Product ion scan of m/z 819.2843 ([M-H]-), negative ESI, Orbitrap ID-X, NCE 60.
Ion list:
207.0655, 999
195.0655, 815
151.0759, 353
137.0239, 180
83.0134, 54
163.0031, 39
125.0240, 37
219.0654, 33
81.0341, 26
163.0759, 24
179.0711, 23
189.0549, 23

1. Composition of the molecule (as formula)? C43H48O16
2. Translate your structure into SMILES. CCCC(=O)c1c(O)c(CC2=C(O)C(C)(C)C(=O)C(C(C)=O)=C2O)c(O)c(Cc2c(O)c(CC3=C(O)C(C)(C)C(=O)C(C(C)=O)=C3O)c(O)c(C(=O)CCC)c2O)c1O
3. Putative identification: Dryocrassin ABBA
